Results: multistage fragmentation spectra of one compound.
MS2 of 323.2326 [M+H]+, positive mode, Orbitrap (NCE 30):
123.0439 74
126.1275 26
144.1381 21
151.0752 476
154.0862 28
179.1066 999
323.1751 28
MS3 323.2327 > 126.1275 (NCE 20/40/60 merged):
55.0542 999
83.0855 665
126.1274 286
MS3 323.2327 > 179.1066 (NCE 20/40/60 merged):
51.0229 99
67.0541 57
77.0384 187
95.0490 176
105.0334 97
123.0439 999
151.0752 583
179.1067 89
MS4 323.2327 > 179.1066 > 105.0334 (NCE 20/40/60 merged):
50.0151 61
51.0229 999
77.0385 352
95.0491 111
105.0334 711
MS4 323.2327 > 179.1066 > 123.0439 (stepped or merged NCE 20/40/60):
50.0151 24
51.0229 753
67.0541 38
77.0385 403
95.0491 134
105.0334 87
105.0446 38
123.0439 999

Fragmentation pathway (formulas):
C18H31N2O3+ -(C10H15NO3)-> C8H16N+
C18H31N2O3+ -(C7H16N2O)-> C11H15O2+ -(C4H10O)-> C7H5O+
C18H31N2O3+ -(C7H16N2O)-> C11H15O2+ -(C4H8)-> C7H7O2+
Formula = C18H30N2O3
Smiles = CCOc1ccc(CNCCCN2CCOCC2)cc1OCC
